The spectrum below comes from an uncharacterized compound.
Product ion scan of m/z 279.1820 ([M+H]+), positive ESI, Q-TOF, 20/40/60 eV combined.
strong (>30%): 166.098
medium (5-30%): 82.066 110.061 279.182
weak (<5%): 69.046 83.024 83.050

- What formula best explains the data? C14H22N4O2
- What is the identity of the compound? N-(cyclopropylmethyl)-N-methyl-2-[3-(3-methyl-1,2,4-oxadiazol-5-yl)pyrrolidin-1-yl]acetamide
- SMILES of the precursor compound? Cc1noc(C2CCN(CC(=O)N(C)CC3CC3)C2)n1
